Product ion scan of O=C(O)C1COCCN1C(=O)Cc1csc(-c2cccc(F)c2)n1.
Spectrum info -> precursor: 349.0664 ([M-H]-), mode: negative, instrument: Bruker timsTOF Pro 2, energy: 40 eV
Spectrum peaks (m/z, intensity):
# INTENSE
130.0506 [C5H8NO3-]
# MODERATE
218.0075 / 192.0279 [C10H7FNS-] / 96.9751 / 70.9958
# FAINT
68.9803 [C3HS-]
Collision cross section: 185.3
